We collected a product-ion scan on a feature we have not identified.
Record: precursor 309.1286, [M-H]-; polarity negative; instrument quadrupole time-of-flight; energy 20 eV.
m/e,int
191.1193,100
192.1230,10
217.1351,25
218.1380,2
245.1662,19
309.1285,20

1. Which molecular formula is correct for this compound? C15H22N2O3S
2. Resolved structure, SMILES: Cc1cc(C)c(NC(=O)CN2CCS(=O)(=O)CC2)c(C)c1
